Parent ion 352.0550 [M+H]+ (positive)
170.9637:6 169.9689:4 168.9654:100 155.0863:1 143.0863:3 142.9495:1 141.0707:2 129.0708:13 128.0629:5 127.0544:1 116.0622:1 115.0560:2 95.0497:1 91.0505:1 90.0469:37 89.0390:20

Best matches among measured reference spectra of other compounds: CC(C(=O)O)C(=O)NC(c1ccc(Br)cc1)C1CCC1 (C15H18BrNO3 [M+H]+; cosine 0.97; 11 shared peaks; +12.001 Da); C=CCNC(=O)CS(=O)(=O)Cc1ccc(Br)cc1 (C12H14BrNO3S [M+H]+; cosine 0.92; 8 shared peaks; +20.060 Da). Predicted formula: C16H18BrNO3. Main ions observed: 168.9654 C7H6Br+, 90.0469 C7H6+, 89.0390 C7H5+. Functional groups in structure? carboxylic acid, amide, benzene ring, aryl bromide. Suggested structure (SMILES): O=C(O)CCN(Cc1cccc(Br)c1)C(=O)C1CC12CC2. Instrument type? Bruker timsTOF Pro 2. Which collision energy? 60 eV. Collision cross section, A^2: 171.8.
